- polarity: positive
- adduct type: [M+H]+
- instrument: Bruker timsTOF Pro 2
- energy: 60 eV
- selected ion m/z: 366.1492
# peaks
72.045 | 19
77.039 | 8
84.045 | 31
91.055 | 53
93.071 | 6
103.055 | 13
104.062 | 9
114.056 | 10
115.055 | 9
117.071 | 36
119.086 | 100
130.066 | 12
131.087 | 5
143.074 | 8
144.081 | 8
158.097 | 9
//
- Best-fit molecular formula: C17H23N3O4S
- Fragment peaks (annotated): 119.086 C9H11+, 117.071 C9H9+, 91.055 C7H7+, 84.045 C4H6NO+, 72.045 C3H6NO+
- Peaks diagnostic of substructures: 91.055 = benzyl/tropylium; 77.039 = phenyl
- Canonical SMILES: Cc1ccccc1C(C)Cc1nnc(C2CN(S(C)(=O)=O)CCO2)o1
